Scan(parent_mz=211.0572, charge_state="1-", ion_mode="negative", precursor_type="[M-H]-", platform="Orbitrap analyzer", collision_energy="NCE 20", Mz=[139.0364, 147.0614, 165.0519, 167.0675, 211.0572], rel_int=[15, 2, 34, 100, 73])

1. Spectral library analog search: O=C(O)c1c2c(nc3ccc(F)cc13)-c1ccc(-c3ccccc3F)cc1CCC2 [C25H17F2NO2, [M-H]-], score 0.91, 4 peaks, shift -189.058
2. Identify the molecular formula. C11H10F2O2
3. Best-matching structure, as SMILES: CC1(c2ccc(F)c(F)c2)CC1C(=O)O
4. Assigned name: 2-(3,4-difluorophenyl)-2-methylcyclopropane-1-carboxylic acid
